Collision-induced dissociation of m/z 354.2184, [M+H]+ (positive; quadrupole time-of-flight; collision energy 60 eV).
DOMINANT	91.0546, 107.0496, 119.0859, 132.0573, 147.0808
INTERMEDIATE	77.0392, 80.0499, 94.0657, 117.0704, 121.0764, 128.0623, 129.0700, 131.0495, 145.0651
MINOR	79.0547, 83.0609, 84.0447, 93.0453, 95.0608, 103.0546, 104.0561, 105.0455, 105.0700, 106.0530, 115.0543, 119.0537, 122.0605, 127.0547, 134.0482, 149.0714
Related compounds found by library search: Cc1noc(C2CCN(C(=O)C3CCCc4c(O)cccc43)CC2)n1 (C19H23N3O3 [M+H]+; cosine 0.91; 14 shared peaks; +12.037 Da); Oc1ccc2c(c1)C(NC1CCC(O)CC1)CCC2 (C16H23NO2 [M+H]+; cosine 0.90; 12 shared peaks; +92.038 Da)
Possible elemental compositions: C18H28FN3O3 (-1.0 ppm), C12H29FN7O2P (+1.9 ppm), C21H27N3O2 (+2.3 ppm), C14H32FN5S2 (+7.9 ppm); 31 CHNOPSFCl formulas within 10 ppm
Best-fit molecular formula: C21H27N3O2
Total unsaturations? 10
Inferred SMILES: CC(C)Oc1ccc2c(c1)C(NC(=O)C1CC1c1cnn(C)c1)CCC2
